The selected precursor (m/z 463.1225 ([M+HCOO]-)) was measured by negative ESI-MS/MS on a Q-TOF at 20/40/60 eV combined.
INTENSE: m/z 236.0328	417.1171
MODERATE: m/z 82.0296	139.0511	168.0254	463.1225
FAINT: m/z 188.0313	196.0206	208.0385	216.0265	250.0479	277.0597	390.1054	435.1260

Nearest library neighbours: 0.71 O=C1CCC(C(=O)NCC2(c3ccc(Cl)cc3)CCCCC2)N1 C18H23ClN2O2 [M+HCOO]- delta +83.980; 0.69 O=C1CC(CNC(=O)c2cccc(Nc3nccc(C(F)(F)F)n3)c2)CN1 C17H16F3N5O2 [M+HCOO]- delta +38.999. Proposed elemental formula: C20H17F3N4O3. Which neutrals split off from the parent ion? CH2O2 (formic acid from the adduct) to 417.1171. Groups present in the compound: amide, benzene ring, pyridine, trifluoromethyl. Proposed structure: Cc1noc2nc(-c3cccc(C(F)(F)F)c3)cc(C(=O)N3CC(CC(N)=O)C3)c12. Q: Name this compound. 2-(1-{3-methyl-6-[3-(trifluoromethyl)phenyl]-[1,2]oxazolo[5,4-b]pyridine-4-carbonyl}azetidin-3-yl)acetamide.
